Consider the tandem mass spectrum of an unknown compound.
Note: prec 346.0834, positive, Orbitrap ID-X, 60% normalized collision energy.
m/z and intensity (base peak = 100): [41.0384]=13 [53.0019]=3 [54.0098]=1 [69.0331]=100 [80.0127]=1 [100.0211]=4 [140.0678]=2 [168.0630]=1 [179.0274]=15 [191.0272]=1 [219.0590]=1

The [M+H]+ assignment implies a neutral mass of 346.0834 - 1.0073 = 345.0761 Da.
Note: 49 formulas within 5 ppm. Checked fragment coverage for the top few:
C14H14F3N3O2S +0.7 ppm, 100%
C12H11N9O2S +1.4 ppm, 100%
C13H16ClF4NO3 +1.9 ppm, 100%
C12H16F4NO4P +2.4 ppm, 100%
C11H12F5N3O4 +3.8 ppm, 100%
Candidates C14H14F3N3O2S and C12H11N9O2S explain the spectrum equally; C14H14F3N3O2S is correct (+0.7 ppm, RDBE 8).
Fragments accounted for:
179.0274 C8H7N2OS+, loss of C6H8F3NO
69.0331 C4H5O+, loss of C10H10F3N3OS
53.0019 C3HO+, loss of C11H14F3N3OS
41.0384 C3H5+, loss of C11H10F3N3O2S
Pieces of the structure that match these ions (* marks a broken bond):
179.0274 *n1nc(-c2cccs2)ccc1=O
69.0331 *CC(C)C(*)=O
53.0019 *C(=O)C(*)C
Final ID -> CC(Cn1nc(-c2cccs2)ccc1=O)C(=O)NCC(F)(F)F | C14H14F3N3O2S
